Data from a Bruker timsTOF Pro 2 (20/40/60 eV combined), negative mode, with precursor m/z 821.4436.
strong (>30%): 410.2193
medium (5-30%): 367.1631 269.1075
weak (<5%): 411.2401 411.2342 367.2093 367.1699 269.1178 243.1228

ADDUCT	[2M-H]-
FORMULA	C22H29N5O3
FRAGMENTS	410.2193 C22H28N5O3-
GROUPS	amide; imide; urea; benzene ring; pyrazole
SMILES	CCCC1(CCC)NC(=O)N(CC(=O)Nc2c(C)nn(-c3ccccc3)c2C)C1=O
NAME	N-(3,5-dimethyl-1-phenyl-1H-pyrazol-4-yl)-2-(2,5-dioxo-4,4-dipropylimidazolidin-1-yl)acetamide
